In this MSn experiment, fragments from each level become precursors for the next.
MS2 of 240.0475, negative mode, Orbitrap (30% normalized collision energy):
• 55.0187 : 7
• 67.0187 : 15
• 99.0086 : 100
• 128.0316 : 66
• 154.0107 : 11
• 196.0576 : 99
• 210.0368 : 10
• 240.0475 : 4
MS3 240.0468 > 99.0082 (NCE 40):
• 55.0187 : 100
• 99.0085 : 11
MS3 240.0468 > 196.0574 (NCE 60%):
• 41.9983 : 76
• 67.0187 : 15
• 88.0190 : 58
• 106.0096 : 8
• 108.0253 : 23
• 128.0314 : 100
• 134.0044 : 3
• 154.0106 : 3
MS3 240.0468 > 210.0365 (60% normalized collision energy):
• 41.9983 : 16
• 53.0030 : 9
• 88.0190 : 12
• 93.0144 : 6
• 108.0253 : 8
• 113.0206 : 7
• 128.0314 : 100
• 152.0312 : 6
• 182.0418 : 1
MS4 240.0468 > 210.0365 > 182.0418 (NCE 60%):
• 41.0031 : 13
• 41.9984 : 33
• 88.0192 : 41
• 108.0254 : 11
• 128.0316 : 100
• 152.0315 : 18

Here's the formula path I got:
C11H8F2NO3- -(C7H5F2N)-> C4H3O3-
C11H8F2NO3- -(CO2)-> C10H8F2NO-
C11H8F2NO3- -(CH2O)-> C10H6F2NO2- -(CO)-> C9H6F2NO-
Q: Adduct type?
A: [M-H]-
Q: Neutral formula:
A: C11H9F2NO3
Q: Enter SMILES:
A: O=C(O)C1CC(=O)N(c2ccc(F)c(F)c2)C1
